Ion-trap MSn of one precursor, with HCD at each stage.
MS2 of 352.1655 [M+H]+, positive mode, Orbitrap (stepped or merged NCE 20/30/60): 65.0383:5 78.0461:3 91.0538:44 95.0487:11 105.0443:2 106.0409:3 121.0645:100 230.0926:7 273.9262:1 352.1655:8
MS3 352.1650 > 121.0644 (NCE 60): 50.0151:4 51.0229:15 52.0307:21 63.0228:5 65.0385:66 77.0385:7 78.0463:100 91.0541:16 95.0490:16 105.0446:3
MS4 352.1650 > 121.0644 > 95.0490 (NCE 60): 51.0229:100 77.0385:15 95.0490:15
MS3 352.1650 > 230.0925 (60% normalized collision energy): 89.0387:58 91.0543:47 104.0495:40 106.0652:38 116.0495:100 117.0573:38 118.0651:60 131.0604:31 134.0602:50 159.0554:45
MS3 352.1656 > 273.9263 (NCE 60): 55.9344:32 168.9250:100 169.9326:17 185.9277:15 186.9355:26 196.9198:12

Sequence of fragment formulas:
C20H22N3O3+ -(C12H13N3O2)-> C8H9O+ -(C2H2)-> C6H7O+
C20H22N3O3+ -(C8H10O)-> C12H12N3O2+
{"formula": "C20H21N3O3", "smiles": "COc1cccc(CN(C)C(=O)c2cc(C3CC3)nc3onc(C)c23)c1"}
